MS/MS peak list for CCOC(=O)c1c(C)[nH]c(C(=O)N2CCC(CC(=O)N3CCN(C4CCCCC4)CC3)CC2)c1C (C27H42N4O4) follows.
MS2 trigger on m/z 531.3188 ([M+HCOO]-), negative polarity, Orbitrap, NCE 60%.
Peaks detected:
485.313, 470 (C27H41N4O4-)
413.292, 219 (C24H37N4O2-)
329.197, 28
317.150, 999 (C17H21N2O4-)
273.124, 48 (C15H17N2O3-)
245.129, 194 (C14H17N2O2-)
235.108, 699 (C12H15N2O3-)
209.092, 139 (C10H13N2O3-)
166.086, 45 (C9H12NO2-)
163.087, 159 (C9H11N2O-)
137.071, 84 (C7H9N2O-)
124.076, 40 (C7H10NO-)
